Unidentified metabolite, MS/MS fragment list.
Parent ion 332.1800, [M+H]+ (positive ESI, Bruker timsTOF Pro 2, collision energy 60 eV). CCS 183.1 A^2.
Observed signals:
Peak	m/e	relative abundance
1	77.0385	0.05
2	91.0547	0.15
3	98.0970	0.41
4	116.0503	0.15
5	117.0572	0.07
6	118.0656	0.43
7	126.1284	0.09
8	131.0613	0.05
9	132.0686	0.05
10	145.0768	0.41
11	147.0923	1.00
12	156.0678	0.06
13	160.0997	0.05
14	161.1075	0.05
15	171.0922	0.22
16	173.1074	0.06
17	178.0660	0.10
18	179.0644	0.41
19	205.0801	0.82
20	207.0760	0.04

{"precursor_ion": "C18H26N3OS+", "formula": "C18H25N3OS", "groups": "amide; nitrile; thioether; pyridine", "smiles": "Cc1nc(SC(C)C(=O)N2CCCCCC2)c(C#N)c(C)c1C", "name": "2-{[1-(azepan-1-yl)-1-oxopropan-2-yl]sulfanyl}-4,5,6-trimethylpyridine-3-carbonitrile"}
